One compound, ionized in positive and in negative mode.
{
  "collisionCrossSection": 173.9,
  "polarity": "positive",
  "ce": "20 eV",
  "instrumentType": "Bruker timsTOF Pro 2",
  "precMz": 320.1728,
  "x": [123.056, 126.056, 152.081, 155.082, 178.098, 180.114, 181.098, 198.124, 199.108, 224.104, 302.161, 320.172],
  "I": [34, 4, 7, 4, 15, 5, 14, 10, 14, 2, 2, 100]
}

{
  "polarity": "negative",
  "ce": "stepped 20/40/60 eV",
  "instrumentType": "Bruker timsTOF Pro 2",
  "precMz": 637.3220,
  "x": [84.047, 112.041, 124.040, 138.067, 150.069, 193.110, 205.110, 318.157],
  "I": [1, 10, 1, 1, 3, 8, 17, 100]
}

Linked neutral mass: 319.1655 from 320.1728 as [M+H]+, 319.1646 from 637.3220 as [2M-H]-
Q: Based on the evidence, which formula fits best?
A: C15H21N5O3
Q: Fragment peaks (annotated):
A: from the [2M-H]- precursor, 318.157 C15H20N5O3-; 205.110 C10H13N4O-; 193.110 C9H13N4O-; 150.069 C7H8N3O-; 112.041 C5H6NO2-
Q: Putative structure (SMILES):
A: CNC(=O)C1CC(=O)N(C2CN(C(=O)c3nc(C)[nH]c3C)C2)C1
